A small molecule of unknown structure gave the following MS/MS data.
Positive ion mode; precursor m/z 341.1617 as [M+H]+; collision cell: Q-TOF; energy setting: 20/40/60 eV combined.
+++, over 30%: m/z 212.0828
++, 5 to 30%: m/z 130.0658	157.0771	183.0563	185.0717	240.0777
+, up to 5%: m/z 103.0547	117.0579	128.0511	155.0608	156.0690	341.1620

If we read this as [M+H]+, the neutral should be 341.1617 - 1.0073 = 340.1544 Da.
10 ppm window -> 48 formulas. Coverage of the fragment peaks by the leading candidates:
C9H22FN8O3P +2.3 ppm, 92%
C18H20N4O3 +2.6 ppm, 98%
C10H24N6O5S +4.5 ppm, 82%
C11H17FN10O2 +7.1 ppm, 89%
Fragments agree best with C18H20N4O3, which has 11 rings plus double bonds and a +2.6 ppm error.
Main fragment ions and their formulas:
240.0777 C13H10N3O2+, loss of C5H11NO
212.0828 C12H10N3O+, loss of C6H11NO2
185.0717 C11H9N2O+, loss of C7H12N2O2
183.0563 C11H7N2O+, loss of C7H14N2O2
157.0771 C10H9N2+, loss of C8H12N2O3
Q: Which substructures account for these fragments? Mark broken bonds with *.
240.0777 *C(=O)CN1Cc2c(cnn2-c2ccccc2)C1=O
212.0828 *CN1Cc2c(cnn2-c2ccccc2)C1=O
185.0717 *Cc1c(C(*)=O)cnn1-c1ccccc1
183.0563 *Cc1c(C(*)=O)cnn1-c1ccccc1
Compound: 2-{4-oxo-1-phenyl-1H,4H,5H,6H-pyrrolo[3,4-c]pyrazol-5-yl}-N-[(1s,3s)-3-(hydroxymethyl)cyclobutyl]acetamide. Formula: C18H20N4O3. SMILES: O=C(CN1Cc2c(cnn2-c2ccccc2)C1=O)NC1CC(CO)C1.
